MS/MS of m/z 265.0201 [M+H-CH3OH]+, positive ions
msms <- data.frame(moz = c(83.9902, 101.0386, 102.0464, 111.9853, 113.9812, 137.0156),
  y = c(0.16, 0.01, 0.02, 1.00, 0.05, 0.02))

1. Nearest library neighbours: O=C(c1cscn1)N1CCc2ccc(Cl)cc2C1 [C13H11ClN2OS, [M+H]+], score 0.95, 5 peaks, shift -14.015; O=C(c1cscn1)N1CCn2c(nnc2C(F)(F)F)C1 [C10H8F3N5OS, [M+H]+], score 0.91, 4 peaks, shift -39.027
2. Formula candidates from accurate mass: C8H16ClF2O5P (-0.5 ppm), C13H13ClN2O2S (+1.4 ppm), C14H8N4O2S (+7.6 ppm), C16H9FN2OS (-9.9 ppm); 73 CHNOPSFCl formulas within 10 ppm
3. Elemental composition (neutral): C13H13ClN2O2S
4. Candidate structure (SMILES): COC(CNC(=O)c1cscn1)c1ccc(Cl)cc1
5. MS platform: Bruker timsTOF Pro 2
6. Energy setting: 40 eV
7. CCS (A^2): 156.2
